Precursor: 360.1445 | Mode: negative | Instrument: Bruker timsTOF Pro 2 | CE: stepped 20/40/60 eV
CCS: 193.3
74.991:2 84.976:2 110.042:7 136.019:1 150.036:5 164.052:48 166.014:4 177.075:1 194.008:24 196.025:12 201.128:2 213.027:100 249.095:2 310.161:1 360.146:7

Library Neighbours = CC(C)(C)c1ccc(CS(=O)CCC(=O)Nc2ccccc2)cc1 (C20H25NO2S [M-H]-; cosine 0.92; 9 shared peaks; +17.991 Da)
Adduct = [M-H]-
Formula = C20H24FNO2S
Smiles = c1cc(C(C)(C)C)ccc1CS(=O)CCC(=O)Nc1ccc(F)cc1
